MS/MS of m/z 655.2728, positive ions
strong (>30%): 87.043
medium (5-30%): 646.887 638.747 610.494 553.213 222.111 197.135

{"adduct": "[2M+Na]+", "formula": "C17H20N2O4", "rdbe": "9", "smiles": "CCOc1ccc(NC(=O)c2noc3c2CCCC3)cc1CO", "instrument": "Bruker timsTOF Pro 2", "collision_energy": "20 eV", "ccs": "292.6"}
